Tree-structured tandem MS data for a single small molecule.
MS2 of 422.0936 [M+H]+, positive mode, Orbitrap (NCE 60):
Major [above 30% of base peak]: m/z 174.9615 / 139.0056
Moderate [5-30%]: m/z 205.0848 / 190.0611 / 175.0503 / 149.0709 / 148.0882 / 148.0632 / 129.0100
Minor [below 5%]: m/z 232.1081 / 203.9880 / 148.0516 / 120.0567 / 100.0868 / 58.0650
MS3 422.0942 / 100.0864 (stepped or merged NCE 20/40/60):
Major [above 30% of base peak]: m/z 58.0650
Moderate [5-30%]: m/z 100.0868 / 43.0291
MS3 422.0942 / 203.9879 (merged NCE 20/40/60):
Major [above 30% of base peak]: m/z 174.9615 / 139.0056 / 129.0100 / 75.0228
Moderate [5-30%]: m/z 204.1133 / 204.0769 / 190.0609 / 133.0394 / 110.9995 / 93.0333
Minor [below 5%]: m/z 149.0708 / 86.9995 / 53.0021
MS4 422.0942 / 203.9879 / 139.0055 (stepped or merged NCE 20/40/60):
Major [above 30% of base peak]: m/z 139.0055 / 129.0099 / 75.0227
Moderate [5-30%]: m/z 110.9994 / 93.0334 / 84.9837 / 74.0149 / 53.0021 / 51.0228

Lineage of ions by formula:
C19H21ClN3O4S+, minus C12H14N2O2 gives C7H7ClNO2S+
MolecularFormula: C19H20ClN3O4S. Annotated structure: O=S(=O)(c1ccc(Cl)cc1)N(Cc1nc(-c2ccc(OC)cc2)no1)C(C)C. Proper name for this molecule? 4-chloro-N-isopropyl-N-{[3-(4-methoxyphenyl)-1,2,4-oxadiazol-5-yl]methyl}benzenesulfonamide.
